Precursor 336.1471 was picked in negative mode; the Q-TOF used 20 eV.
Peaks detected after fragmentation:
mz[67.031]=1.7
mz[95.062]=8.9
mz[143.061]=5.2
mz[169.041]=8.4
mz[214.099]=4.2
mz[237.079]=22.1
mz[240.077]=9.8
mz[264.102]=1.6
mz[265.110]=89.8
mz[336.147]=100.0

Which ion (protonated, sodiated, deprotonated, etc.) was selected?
[M-H]-
Provide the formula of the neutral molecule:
C18H19N5O2
Putative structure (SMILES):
CCNC(=O)c1cc(NC(=O)c2cnn(CC)c2)nc2ccccc12
